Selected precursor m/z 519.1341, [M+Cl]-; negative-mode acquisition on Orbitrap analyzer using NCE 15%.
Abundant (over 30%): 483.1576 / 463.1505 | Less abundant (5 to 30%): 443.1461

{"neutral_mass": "484.1657", "candidate_formulas": "C23H27F3N2O4S (+0.7 ppm), C24H23F3N6S (-2.1 ppm), C22H26F2N2O8 (-2.1 ppm), C19H26F5N4O3P (-3.2 ppm); 183 CHNOPSFCl formulas within 5 ppm", "formula": "C24H23F3N6S", "neutral_losses": "ClH (hydrogen chloride) to 483.1576", "smiles": "Cc1c(CN2CCC(Nc3ncnc4sc(CC(F)(F)F)cc34)CC2)ccc2[nH]c(C#N)cc12"}
